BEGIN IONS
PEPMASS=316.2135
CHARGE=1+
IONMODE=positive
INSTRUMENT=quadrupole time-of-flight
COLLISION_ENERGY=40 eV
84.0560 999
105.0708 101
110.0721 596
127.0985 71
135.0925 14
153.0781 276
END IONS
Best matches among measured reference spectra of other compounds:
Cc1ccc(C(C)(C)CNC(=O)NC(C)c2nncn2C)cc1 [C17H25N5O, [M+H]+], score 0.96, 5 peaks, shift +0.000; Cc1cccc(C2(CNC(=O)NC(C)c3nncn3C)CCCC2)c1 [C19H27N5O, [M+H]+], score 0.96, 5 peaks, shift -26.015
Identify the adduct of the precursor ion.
[M+H]+
Monoisotopic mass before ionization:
315.2059
What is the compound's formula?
C17H25N5O
Q: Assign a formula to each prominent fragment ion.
153.0781 C6H9N4O+; 127.0985 C5H11N4+; 110.0721 C5H8N3+; 84.0560 C3H6N3+
Which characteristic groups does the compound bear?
urea, benzene ring
SMILES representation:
Cc1ccccc1C(C)(C)CNC(=O)NC(C)c1nncn1C
